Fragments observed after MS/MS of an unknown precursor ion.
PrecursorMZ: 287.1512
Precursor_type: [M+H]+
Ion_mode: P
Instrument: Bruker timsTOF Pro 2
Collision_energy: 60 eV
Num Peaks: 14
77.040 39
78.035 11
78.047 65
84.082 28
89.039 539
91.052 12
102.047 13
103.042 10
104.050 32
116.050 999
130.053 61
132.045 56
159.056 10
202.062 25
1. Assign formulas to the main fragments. 116.050 C8H6N+; 89.039 C7H5+; 78.047 C6H6+
2. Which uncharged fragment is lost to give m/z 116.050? C7H13N3O2
3. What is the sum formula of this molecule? C15H18N4O2
4. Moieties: amide, tertiary amine, benzene ring, piperidine
5. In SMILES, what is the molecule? NC(=O)c1nc(-c2cccc(CN3CCCCC3)c2)no1
